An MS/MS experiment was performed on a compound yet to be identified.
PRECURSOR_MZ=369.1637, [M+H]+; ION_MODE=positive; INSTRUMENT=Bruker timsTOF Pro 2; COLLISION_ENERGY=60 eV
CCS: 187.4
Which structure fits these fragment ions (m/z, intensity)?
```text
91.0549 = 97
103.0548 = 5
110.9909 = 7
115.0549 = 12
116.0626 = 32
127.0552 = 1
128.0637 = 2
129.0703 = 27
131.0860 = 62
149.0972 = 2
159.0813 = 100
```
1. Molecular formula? C21H24N2O2S
2. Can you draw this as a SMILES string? O=C(c1ccc2c(c1)CCCC2)N1CCCN(C(=O)c2cccs2)CC1
